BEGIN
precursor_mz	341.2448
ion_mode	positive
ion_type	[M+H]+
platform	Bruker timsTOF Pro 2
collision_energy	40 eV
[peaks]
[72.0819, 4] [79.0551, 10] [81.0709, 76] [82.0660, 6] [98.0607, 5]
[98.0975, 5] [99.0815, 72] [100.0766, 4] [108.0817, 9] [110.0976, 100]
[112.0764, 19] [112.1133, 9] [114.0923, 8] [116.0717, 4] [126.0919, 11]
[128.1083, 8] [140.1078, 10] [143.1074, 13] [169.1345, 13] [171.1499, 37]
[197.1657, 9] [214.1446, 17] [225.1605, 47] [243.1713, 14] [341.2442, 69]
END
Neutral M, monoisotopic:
340.2362
What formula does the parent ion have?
C18H33N2O4+
MS2 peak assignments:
243.1713 C12H23N2O3+, 225.1605 C12H21N2O2+, 214.1446 C11H20NO3+, 171.1499 C9H19N2O+, 112.0764 C6H10NO+, 110.0976 C7H12N+, 99.0815 C6H11O+, 81.0709 C6H9+
Write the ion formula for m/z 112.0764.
C6H10NO+
Interpret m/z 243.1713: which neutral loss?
C6H10O
Proposed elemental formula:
C18H32N2O4
Equivalents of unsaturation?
4
Structural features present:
amide; tertiary amine; piperidine; morpholine
Which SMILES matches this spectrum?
CCN1CCC2OCCN(C(=O)C(C)OCC3CCCCO3)C2C1
